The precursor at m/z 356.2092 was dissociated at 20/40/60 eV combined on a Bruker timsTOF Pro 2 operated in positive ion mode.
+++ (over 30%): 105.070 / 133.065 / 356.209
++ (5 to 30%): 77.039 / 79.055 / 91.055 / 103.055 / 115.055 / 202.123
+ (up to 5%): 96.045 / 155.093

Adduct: [M+H]+. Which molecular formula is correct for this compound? C19H25N5O2. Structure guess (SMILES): CCc1ccccc1C(=O)N1CCC(N(C)Cc2cc(=O)[nH]c(N)n2)C1.
